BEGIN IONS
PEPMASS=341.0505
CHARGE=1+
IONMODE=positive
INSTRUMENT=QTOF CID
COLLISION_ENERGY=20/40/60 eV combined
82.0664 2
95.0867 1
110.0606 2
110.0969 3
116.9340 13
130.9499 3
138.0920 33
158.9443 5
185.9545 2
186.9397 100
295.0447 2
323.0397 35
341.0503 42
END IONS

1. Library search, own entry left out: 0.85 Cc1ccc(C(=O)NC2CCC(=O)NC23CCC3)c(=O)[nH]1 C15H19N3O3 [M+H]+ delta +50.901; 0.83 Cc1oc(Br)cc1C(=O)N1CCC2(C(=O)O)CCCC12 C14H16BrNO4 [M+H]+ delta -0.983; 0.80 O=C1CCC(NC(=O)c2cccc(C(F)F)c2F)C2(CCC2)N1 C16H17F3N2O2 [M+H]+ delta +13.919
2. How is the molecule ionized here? [M+H]+
3. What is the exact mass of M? 340.0423
4. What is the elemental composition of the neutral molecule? C14H17BrN2O3
5. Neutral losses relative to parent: H2O (water) to 323.0397
6. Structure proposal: Cc1oc(Br)cc1C(=O)NC1CC2CCCCN2C1=O
7. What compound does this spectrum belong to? 5-bromo-2-methyl-N-(3-oxo-octahydroindolizin-2-yl)furan-3-carboxamide
